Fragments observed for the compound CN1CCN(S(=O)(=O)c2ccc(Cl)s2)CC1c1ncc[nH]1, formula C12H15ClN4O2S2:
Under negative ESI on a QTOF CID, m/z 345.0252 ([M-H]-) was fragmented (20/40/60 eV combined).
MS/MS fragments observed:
80.981 17 C4HS-
91.031 4 C5H3N2-
107.049 5
115.030 6
116.957 19 C4H2ClS-
122.072 6 C6H8N3-
135.002 6
159.002 85
165.115 4 C8H13N4-
166.974 10
173.016 5
180.919 6 C4H2ClO2S2-
222.965 2
309.049 100 C12H13N4O2S2-
345.025 36 C12H14ClN4O2S2-
Ion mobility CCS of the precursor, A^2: 169.7
